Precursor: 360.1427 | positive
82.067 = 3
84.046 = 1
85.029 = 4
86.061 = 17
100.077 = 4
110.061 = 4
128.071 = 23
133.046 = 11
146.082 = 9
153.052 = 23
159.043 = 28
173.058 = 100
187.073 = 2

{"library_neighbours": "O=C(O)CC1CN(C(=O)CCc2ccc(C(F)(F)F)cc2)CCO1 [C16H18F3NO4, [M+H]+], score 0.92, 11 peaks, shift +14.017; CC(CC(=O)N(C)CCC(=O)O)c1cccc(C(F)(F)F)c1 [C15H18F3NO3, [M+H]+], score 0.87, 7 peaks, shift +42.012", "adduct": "[M+H]+", "formula": "C17H20F3NO4", "fragments": "173.058 C9H8F3+; 159.043 C8H6F3+; 146.082 C6H12NO3+; 128.071 C6H10NO2+; 100.077 C5H10NO+; 86.061 C4H8NO+; 85.029 C4H5O2+", "diagnostic_ions": "100.077 = methylene-morpholinium", "groups": "carboxylic acid, amide, benzene ring, morpholine, trifluoromethyl", "smiles": "C(=O)(O)CC1CN(C(=O)CC(C)c2ccc(C(F)(F)F)cc2)CCO1", "instrument": "Bruker timsTOF Pro 2", "collision_energy": "40 eV", "ccs": "179.9"}
